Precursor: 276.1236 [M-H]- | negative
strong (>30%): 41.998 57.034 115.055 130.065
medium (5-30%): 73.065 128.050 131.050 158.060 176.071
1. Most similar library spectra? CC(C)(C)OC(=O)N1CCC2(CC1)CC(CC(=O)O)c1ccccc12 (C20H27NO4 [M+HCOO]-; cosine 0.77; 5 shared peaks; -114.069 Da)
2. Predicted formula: C15H19NO4
3. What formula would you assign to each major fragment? 130.065 C9H8N-; 115.055 C9H7-; 73.065 C4H9O-; 57.034 C3H5O-; 41.998 CNO-
4. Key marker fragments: 41.998 = cyanate
5. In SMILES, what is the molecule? CC(C)(C)OC(=O)N1Cc2ccccc2CC1C(=O)O
6. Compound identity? Boc-D-Tic-OH
7. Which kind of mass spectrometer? Orbitrap ID-X
8. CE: NCE 60%
